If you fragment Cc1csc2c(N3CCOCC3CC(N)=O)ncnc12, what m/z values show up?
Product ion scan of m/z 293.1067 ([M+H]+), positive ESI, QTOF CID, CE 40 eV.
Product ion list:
{mz[192.0602]=100 (C9H10N3S+);mz[165.0492]=62;mz[234.0707]=51 (C11H12N3OS+);mz[293.1079]=18 (C13H17N4O2S+);mz[178.0472]=17;mz[165.0365]=14;mz[149.0180]=13 (C7H5N2S+);mz[190.0450]=11 (C9H8N3S+);mz[151.0334]=10 (C7H7N2S+);mz[166.0469]=9;mz[206.0755]=9 (C10H12N3S+);mz[205.0678]=8;mz[206.0395]=8 (C9H8N3OS+);mz[138.0291]=7;mz[164.0412]=7}
Collision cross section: 161.4
